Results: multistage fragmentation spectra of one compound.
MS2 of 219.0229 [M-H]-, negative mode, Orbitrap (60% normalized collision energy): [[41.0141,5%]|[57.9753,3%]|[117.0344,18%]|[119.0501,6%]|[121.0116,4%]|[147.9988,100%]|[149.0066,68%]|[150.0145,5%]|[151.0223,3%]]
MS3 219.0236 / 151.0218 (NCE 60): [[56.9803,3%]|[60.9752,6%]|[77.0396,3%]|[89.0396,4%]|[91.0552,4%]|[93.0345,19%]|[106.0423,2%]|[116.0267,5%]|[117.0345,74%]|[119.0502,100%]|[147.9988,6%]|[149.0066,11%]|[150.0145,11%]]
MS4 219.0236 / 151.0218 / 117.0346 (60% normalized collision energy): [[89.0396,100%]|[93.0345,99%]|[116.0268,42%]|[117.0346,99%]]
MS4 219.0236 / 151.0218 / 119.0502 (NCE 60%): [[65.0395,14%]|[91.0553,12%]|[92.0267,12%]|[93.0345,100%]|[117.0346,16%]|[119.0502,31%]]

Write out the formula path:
C10H7N2O2S-, minus C2N2O gives C8H7OS-, minus H2S gives C8H5O-
C10H7N2O2S-, minus C2N2O gives C8H7OS-, minus S gives C8H7O-
What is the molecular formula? C10H8N2O2S. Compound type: Phenols / 1-hydroxy-2-unsubstituted benzenoids. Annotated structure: NC1=NC(=O)C(=Cc2ccc(O)cc2)S1.
